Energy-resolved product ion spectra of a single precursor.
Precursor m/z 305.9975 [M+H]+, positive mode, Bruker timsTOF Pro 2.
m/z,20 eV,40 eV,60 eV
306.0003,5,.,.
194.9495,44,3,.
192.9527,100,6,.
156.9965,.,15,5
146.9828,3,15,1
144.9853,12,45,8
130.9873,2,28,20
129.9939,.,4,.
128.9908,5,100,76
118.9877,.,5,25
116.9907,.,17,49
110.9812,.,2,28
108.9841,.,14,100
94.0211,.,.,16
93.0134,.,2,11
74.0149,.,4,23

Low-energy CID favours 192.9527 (C6H3ClFO2S+), whereas high-energy CID favours 108.9841 (C6H2Cl+).
Fragments	192.9527 C6H3ClFO2S+, 108.9841 C6H2Cl+, 94.0211 C6H3F+, 93.0134 C6H2F+, 74.0149 C6H2+
Formula	C9H8ClF4NO2S
Name	2-chloro-6-fluoro-N-(3,3,3-trifluoropropyl)benzene-1-sulfonamide
Smiles	O=S(=O)(NCCC(F)(F)F)c1c(F)cccc1Cl
